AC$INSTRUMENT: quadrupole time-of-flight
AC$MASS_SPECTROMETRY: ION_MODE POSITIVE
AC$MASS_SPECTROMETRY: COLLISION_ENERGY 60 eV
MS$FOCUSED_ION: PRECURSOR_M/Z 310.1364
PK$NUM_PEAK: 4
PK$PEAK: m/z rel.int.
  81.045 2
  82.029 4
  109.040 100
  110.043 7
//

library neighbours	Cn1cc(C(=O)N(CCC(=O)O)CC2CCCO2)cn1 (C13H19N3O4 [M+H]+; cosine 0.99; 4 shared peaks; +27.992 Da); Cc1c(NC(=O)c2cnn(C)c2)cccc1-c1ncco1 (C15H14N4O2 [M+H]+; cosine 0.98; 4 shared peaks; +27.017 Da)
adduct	[M+H]+
candidate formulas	C15H17F2N3O2 (+0.8 ppm), C12H21ClF5N (+2.8 ppm), C10H17F6N3O (+5.0 ppm), C13H25ClNO3P (+9.9 ppm); 31 CHNOPSFCl formulas within 10 ppm
formula	C15H17F2N3O2
fragments	109.040 C5H5N2O+
groups	amide, benzene ring, pyrazole, aryl fluoride
smiles	Cn1cc(C(=O)Nc2cc(F)c(OC(C)(C)C)c(F)c2)cn1
